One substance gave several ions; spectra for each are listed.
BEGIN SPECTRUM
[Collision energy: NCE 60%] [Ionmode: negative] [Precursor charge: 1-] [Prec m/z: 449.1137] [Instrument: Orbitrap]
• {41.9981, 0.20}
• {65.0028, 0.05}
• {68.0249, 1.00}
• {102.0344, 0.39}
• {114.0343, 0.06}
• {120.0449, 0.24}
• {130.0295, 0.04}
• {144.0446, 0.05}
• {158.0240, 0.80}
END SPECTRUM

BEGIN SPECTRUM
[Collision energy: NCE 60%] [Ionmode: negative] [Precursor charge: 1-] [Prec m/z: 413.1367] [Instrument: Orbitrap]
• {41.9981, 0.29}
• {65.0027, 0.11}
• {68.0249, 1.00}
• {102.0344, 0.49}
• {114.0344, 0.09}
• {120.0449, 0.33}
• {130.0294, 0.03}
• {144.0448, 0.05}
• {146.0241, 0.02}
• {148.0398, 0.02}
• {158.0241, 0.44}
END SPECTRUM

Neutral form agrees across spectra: 414.1443 from 449.1137 as [M+Cl]-; 414.1440 from 413.1367 as [M-H]-.
Q: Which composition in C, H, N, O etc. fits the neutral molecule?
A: C22H18N6O3
Q: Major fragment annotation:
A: from the [M-H]- precursor, 114.0344 C8H4N-; 102.0344 C7H4N-; 68.0249 C2H2N3-; 65.0027 C4HO-; 41.9981 CNO-
Q: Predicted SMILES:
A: Cc1noc2nc(-c3ccco3)cc(C(=O)NCc3ccccc3Cn3cncn3)c12
